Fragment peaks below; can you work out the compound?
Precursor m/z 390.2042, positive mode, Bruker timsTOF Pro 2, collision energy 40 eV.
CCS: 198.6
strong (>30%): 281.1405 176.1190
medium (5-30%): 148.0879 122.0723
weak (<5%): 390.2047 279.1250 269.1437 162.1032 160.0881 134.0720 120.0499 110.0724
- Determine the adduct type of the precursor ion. [M+H]+
- So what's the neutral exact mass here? 389.1964
- Precursor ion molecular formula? C21H24N7O+
- Which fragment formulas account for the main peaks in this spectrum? 281.1405 C16H17N4O+, 176.1190 C10H14N3+, 122.0723 C6H8N3+
- Formula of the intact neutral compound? C21H23N7O
- Structural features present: amide, aniline nitrogen, benzene ring, piperidine
- SMILES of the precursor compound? Cc1ccc(N2CCCC(Nc3ccc(C(=O)Nc4ccccc4)nn3)C2)nn1
